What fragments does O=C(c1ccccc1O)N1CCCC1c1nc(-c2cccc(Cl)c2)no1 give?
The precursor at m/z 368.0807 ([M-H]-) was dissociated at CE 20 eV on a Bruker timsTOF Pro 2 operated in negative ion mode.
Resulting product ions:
+++ [>30%]:
368.081 [C19H15ClN3O3-]; 213.067; 203.039 [C11H8ClN2-]; 188.071 [C11H10NO2-]
++ [5-30%]:
248.060 [C12H11ClN3O-]; 231.077; 145.041 [C8H5N2O-]; 137.024; 118.029 [C7H4NO-]; 93.035 [C6H5O-]
+ [<5%]:
203.083; 194.994; 185.074; 185.070; 138.056 [C7H8NO2-]; 136.040 [C7H6NO2-]
